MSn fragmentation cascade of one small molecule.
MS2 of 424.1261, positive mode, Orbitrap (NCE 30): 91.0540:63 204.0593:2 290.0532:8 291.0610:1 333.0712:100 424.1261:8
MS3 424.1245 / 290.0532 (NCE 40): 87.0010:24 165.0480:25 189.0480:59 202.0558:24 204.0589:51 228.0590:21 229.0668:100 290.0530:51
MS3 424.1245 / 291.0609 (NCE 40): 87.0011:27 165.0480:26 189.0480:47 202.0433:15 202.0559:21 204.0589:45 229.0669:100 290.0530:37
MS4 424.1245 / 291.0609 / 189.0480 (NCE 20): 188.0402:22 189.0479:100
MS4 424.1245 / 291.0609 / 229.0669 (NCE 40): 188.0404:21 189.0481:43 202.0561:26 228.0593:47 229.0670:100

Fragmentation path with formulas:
C21H22N5OS2+, minus C9H10O gives C12H12N5S2+
What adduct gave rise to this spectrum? [M+H]+
Formula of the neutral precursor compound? C21H21N5OS2
Tentative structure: CC(=O)CSc1nnc(-c2sc3nc(C)cc(C)c3c2N)n1Cc1ccccc1
Name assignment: 1-{[5-(3-amino-4,6-dimethylthieno[2,3-b]pyridin-2-yl)-4-benzyl-4H-1,2,4-triazol-3-yl]sulfanyl}acetone
